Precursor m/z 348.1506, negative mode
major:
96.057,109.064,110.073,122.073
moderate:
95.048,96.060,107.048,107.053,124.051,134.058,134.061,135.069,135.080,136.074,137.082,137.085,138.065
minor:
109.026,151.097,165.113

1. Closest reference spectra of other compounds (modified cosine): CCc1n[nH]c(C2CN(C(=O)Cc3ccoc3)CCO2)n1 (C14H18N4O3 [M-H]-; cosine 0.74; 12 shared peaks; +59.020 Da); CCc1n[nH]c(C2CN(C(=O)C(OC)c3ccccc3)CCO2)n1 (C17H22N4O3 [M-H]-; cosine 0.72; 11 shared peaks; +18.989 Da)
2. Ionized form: [M-H]-
3. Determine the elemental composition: C16H23N5O2S
4. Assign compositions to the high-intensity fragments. 138.065 C6H8N3O-, 134.058 C6H6N4-, 124.051 C5H6N3O-, 110.073 C5H8N3-, 96.057 C4H6N3-
5. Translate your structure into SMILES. CCc1n[nH]c(C2CN(CC(=O)NCCc3ccsc3)CCO2)n1
6. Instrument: Bruker timsTOF Pro 2
7. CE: 60 eV
8. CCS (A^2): 181.9
